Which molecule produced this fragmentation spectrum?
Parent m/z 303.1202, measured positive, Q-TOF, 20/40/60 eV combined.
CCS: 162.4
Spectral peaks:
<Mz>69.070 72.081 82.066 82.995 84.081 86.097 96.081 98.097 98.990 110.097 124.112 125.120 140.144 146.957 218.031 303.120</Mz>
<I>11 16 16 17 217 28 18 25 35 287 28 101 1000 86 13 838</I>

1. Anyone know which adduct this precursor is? [M+H]+
2. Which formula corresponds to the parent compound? C13H22N2O2S2
3. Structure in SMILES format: CC(C)(CN1CCCCC1)NS(=O)(=O)c1cccs1
